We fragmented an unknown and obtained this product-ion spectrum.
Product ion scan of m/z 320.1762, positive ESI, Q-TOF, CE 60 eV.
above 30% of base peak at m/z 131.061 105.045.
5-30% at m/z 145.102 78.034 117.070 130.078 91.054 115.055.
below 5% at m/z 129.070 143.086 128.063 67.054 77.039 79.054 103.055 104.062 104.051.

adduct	[M+H]+
precursor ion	C20H22N3O+
fragments	145.102 C11H13+; 131.061 C8H7N2+; 130.078 C10H10+; 117.070 C9H9+; 91.054 C7H7+
diagnostic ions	91.054 = benzyl/tropylium
formula	C20H21N3O
rdbe	12
groups	amide; benzene ring; pyridine; imidazole
name	N-({imidazo[1,2-a]pyridin-2-yl}methyl)-2-(5,6,7,8-tetrahydronaphthalen-2-yl)acetamide
smiles	O=C(Cc1ccc2c(c1)CCCC2)NCc1cn2ccccc2n1
